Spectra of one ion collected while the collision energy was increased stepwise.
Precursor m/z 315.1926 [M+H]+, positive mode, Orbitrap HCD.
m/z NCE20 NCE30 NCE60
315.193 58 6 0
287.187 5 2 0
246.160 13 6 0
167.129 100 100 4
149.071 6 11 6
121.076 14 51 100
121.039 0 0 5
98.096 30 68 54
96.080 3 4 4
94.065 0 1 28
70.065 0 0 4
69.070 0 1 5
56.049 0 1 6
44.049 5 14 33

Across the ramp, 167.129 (C8H15N4+) is the base peak at the low end and 121.076 (C7H9N2+) at the high end.
FORMULA: C16H22N6O
SMILES: O=C(C1CCc2cn[nH]c2C1)N1CCCC(Cn2ccnn2)C1
